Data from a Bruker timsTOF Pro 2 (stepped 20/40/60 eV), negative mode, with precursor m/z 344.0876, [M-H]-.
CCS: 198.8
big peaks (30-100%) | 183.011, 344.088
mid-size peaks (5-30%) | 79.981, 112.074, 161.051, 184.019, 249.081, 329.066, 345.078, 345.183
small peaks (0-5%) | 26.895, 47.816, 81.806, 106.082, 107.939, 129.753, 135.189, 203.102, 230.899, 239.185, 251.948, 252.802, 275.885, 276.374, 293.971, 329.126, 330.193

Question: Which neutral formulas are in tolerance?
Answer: C17H16FN3O2S (+0.4 ppm), C19H17ClFNO2 (+4.9 ppm), C11H18F3N3O4S (-6.2 ppm); 80 CHNOPSFCl formulas within 10 ppm
Question: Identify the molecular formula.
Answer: C17H16FN3O2S
Question: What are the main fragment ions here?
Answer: 329.066 C16H12FN3O2S-, 249.081 C16H10FN2-, 161.051 C9H6FN2-, 79.981 H2NO2S-
Question: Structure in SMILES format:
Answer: CC(Nc1ccnc2cc(F)ccc12)c1cccc(S(N)(=O)=O)c1
Question: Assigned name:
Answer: 3-{1-[(7-fluoroquinolin-4-yl)amino]ethyl}benzene-1-sulfonamide
